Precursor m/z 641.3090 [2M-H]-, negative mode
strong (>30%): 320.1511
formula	C17H23NO5
instrument	Bruker timsTOF Pro 2
collision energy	20 eV
ccs	243.0
